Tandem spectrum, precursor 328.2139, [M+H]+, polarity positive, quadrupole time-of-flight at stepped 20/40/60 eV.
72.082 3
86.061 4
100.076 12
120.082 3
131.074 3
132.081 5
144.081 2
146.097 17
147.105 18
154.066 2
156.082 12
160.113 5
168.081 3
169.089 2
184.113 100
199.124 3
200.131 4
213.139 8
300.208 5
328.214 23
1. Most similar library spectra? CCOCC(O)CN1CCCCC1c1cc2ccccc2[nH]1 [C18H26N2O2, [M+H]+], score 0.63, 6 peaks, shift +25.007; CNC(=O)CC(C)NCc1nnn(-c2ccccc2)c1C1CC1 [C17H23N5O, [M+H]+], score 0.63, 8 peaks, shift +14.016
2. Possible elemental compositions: C18H25N5O (+2.2 ppm), C17H29NO5 (+6.3 ppm), C12H30ClN5O3 (+8.9 ppm), C11H30N5O4P (+9.4 ppm); 17 CHNOPSFCl formulas within 10 ppm
3. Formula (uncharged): C18H25N5O
4. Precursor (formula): C18H26N5O+
5. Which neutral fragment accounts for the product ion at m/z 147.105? C8H13N4O
6. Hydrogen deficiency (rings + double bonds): 9
7. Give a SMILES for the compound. C(C)N(C)C(=O)Cn1cc(CN2CCCc3cc(C)ccc32)nn1
